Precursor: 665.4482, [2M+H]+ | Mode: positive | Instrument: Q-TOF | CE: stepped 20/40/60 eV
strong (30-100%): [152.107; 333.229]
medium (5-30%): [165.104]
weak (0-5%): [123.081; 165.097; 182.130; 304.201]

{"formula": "C18H28N4O2", "fragments": "333.229 C18H29N4O2+; 165.104 C9H13N2O+; 152.107 C9H14NO+; 123.081 C8H11O+", "name": "(1R,2S)-N-[(5,6-diethyl-3-oxo-2,3-dihydropyridazin-4-yl)methyl]-2-(piperidin-4-yl)cyclopropane-1-carboxamide", "smiles": "CCc1n[nH]c(=O)c(CNC(=O)C2CC2C2CCNCC2)c1CC"}
